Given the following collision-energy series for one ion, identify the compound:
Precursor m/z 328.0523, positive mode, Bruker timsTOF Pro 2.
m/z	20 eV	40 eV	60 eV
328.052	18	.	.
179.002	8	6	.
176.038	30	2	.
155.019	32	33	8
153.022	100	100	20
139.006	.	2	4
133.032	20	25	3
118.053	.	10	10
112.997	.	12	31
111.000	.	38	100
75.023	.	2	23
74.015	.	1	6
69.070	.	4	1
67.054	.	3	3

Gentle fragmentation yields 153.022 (C7H6ClN2+) as the main ion, while stronger fragmentation makes 111.000 (C6H4Cl+) the main ion.
Adduct	[M+H]+
Formula	C13H14ClN3O3S
Smiles	O=S1(=O)CCC(CNc2nc(-c3cccc(Cl)c3)no2)C1
Name	3-({[3-(3-chlorophenyl)-1,2,4-oxadiazol-5-yl]amino}methyl)-1lambda6-thiolane-1,1-dione
